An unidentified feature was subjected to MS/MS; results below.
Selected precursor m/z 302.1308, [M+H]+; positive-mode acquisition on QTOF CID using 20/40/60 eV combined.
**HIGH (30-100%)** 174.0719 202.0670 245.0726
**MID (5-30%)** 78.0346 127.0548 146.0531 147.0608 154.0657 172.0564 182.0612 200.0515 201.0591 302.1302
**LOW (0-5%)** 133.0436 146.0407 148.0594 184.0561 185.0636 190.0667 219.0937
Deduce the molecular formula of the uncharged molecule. C16H16FN3O2
Connectivity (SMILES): c1(F)cccc(Oc2ncccc2CNC(=O)NC2CC2)c1
